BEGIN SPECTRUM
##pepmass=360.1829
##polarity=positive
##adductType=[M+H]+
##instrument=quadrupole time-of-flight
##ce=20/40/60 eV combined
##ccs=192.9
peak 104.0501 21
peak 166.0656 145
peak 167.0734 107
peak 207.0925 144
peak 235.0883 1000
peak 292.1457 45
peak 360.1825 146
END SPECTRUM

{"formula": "C21H21N5O", "groups": "amide; benzene ring; imidazole; pyrazole", "smiles": "Cc1nc2cc(C(=O)NCCCn3cccn3)ccc2n1-c1ccccc1"}
